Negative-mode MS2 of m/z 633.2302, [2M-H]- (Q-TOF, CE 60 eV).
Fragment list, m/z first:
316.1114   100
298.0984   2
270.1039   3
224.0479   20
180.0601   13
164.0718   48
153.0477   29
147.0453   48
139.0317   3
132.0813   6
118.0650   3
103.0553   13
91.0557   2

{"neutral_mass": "317.1183", "formula": "C18H20ClNO2", "groups": "carboxylic acid, secondary amine, benzene ring, aryl chloride", "smiles": "Cc1cc(Cl)cc(C)c1CNC(Cc1ccccc1)C(=O)O"}
